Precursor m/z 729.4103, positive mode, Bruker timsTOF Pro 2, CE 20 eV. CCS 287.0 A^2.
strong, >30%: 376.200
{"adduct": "[2M+Na]+", "formula": "C21H27N3O2", "rdbe": "10"}
